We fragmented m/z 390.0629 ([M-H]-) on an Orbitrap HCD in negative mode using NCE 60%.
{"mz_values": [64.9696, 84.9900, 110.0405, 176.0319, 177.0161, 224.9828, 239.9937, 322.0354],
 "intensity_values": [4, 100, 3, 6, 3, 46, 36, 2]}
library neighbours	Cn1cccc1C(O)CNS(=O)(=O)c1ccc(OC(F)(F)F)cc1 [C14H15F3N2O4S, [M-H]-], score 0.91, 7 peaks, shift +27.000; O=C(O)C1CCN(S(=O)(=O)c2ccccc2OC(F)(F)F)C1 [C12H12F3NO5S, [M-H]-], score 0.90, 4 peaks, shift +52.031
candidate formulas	C16H16F3NO5S (+0.1 ppm), C11H20ClFN3O7P (-2.5 ppm), C12H24ClFN3O2PS2 (-4.7 ppm), C12H15F5N3O4P (-4.7 ppm); 87 CHNOPSFCl formulas within 5 ppm
formula	C16H16F3NO5S
precursor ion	C16H15F3NO5S-
fragments	84.9900 CF3O-, 64.9696 HO2S-
smiles	O=S(=O)(NCC(O)(c1ccco1)C1CC1)c1ccc(OC(F)(F)F)cc1
